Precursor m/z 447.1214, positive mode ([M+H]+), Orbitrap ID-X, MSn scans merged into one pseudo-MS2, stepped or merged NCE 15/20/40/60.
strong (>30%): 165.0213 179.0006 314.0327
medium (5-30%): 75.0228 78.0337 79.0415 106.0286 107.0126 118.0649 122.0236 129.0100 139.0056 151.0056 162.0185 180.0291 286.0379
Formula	C24H19ClN4O3
Smiles	O=C(Cn1cccc(-c2nc(-c3ccc(Cl)cc3)no2)c1=O)N1CCCc2ccccc21
